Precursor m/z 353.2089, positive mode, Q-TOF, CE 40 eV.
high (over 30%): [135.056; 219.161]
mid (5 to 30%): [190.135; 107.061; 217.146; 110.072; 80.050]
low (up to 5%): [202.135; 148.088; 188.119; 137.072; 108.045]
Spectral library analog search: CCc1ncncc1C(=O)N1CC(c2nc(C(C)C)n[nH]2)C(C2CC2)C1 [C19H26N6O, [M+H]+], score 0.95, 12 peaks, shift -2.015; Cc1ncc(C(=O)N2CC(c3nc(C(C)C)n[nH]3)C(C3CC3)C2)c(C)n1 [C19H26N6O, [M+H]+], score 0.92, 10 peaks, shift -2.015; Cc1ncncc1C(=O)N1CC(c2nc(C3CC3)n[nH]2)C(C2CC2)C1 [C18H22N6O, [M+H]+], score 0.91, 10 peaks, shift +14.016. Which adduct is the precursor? [M+H]+. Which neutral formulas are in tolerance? C19H24N6O (+1.3 ppm), C21H30F2S (-5.7 ppm), C23H28O3 (-6.3 ppm); 37 CHNOPSFCl formulas within 10 ppm. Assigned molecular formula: C19H24N6O. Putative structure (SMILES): CCc1ncncc1C(=O)N1CC(c2nc(C3CC3)n[nH]2)C(C2CC2)C1.
